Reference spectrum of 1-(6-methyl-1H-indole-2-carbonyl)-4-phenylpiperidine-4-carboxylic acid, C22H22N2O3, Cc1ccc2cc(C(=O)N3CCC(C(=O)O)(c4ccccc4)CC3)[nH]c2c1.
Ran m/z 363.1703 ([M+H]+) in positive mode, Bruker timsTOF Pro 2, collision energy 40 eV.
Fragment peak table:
[100.039,2],[103.054,9],[117.070,4],[128.062,3],[130.065,14],[131.086,3],[143.086,8],[158.060,100],[160.112,12],[186.092,3],[204.102,2],[206.118,5]
